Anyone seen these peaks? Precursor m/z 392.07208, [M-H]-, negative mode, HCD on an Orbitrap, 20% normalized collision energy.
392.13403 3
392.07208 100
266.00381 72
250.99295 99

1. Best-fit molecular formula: C19H20ClNO4S
2. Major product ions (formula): 266.00381 C12H9ClNO2S-; 250.99295 C12H8ClO2S-
3. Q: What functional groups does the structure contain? carboxylic acid, sulfonamide, benzene ring, aryl chloride
4. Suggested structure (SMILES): c1cc(-c2ccc(S(=O)(=O)NC3(C(=O)O)CCCCC3)cc2)ccc1Cl
